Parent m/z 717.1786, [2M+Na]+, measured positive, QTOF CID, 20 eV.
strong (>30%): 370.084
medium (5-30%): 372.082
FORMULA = C16H17N3O4S
